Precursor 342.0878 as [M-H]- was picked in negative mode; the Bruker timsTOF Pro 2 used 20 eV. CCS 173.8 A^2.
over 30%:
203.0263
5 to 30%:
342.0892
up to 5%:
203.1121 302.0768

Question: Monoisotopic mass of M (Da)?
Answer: 343.0944
Question: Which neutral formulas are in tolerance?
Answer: C15H13F4N3O2 (+2.0 ppm), C13H18F4NO3P (-2.8 ppm), C9H15F2N5O7 (+3.3 ppm), C12H14FN5O6 (+6.6 ppm); 87 CHNOPSFCl formulas within 10 ppm
Question: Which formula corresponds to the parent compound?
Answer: C15H13F4N3O2
Question: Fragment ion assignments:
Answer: 302.0768 C15H10F2N3O2-; 203.0263 C10H4FN2O2-
Question: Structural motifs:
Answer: amide; benzene ring; pyrimidine; trifluoromethyl; aryl fluoride
Question: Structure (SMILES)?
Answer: O=C(Cc1nc2cc(F)ccc2c(=O)[nH]1)N(CC(F)(F)F)C1CC1
